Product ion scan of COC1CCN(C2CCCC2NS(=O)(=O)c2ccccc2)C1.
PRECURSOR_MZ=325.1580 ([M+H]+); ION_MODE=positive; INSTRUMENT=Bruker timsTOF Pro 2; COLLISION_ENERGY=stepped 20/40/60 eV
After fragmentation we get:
[70.065: 0.053 = C4H8N+; 77.038: 0.461 = C6H5+; 136.113: 0.104 = C9H14N+; 141.001: 0.184 = C6H5O2S+; 158.027: 0.066 = C6H8NO2S+; 168.139: 0.157 = C10H18NO+; 224.074: 0.080 = C11H14NO2S+; 325.159: 1.000 = C16H25N2O3S+]
CCS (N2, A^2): 172.9
